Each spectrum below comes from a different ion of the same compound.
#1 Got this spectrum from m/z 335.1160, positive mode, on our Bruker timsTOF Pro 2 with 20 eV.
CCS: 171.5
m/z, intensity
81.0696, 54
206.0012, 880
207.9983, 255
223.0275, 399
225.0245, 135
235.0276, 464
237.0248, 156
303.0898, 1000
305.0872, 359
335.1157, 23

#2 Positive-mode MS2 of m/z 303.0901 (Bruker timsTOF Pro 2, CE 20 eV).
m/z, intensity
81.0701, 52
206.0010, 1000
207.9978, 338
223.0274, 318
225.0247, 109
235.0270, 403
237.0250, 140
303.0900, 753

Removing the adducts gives 334.1087 from 335.1160 as [M+H]+, 334.1090 from 303.0901 as [M+H-CH3OH]+.
Question: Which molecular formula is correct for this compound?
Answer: C17H19ClN2O3
Question: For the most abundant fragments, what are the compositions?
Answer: from the [M+H-CH3OH]+ precursor, 235.0270 C11H8ClN2O2+, 223.0274 C10H8ClN2O2+, 206.0010 C10H5ClNO2+, 81.0701 C6H9+
Question: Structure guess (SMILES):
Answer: o1cnc(C(=O)NCC2CCCC2OC)c1-c1ccccc1Cl
Question: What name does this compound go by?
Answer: 5-(2-chlorophenyl)-N-[(2-methoxycyclopentyl)methyl]-1,3-oxazole-4-carboxamide
